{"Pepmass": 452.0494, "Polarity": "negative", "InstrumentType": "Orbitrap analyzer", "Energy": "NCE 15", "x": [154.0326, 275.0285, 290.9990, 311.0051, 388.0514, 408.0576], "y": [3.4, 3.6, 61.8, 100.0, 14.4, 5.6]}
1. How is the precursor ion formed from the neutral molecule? [M-H]-
2. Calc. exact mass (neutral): 453.0561
3. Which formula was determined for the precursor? C19H16ClFN3O5S-
4. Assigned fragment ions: 408.0576 C18H16ClFN3O3S-; 388.0514 C18H12ClFN3O4-; 290.9990 C13H8ClN2O2S-
5. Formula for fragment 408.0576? C18H16ClFN3O3S-
6. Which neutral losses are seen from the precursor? CO2 (carbon dioxide) to 408.0576
7. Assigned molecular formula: C19H17ClFN3O5S
8. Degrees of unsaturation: 12
9. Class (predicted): Carboxylic acids and derivatives / Amino acids, peptides, and analogues
10. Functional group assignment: carboxylic acid; amide; lactam; thioether; benzene ring; aryl fluoride; aryl chloride
11. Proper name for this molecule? Flucloxacillin
12. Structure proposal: Cc1onc(-c2c(F)cccc2Cl)c1C(=O)NC1C(=O)N2C1SC(C)(C)C2C(=O)O
